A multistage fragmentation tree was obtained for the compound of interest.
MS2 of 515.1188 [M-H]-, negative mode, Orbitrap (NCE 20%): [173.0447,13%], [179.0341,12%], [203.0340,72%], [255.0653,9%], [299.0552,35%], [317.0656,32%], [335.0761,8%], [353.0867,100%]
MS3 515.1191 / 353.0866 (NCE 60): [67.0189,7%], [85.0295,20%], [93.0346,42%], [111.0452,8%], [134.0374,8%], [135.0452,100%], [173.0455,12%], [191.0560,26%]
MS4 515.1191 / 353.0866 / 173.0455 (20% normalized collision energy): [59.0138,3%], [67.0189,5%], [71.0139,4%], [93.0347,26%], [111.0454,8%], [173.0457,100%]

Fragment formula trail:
C25H23O12-, minus C9H6O3 gives C16H17O9-, minus C9H8O4 gives C7H9O5-
1. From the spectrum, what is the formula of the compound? C25H24O12
2. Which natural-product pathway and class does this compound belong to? Shikimates and Phenylpropanoids / Phenylpropanoids (C6-C3)
3. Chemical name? 1,4-Dicaffeoylquinic acid
4. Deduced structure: O=C(C=Cc1ccc(O)c(O)c1)OC1C(O)CC(OC(=O)C=Cc2ccc(O)c(O)c2)(C(=O)O)CC1O
